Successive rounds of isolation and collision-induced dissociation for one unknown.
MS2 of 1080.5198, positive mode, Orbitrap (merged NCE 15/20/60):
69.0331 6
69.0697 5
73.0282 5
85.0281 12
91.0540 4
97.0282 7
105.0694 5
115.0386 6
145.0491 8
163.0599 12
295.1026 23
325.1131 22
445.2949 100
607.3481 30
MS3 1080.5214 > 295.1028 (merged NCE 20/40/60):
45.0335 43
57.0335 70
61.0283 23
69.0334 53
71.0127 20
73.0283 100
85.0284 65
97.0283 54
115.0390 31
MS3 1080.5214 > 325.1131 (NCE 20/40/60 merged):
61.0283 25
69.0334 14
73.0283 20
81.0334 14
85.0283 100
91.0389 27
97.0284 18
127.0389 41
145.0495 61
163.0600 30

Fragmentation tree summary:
C50H82NO24+ -(C38H61NO14)-> C12H21O10+
Q: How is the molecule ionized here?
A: [M+NH4]+
Q: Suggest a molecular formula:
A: C50H78O24
Q: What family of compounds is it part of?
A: Steroids and steroid derivatives / Steroidal glycosides
Q: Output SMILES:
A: CC1CCC2(OC1)OC1CC3C4CCC5CC(OC6OC(CO)C(OC7OC(CO)C(O)C(OC8OCC(O)C(O)C8O)C7OC7OC(CO)C(O)C(O)C7O)C(O)C6O)C(O)CC5(C)C4=CC(=O)C3(C)C1C2C
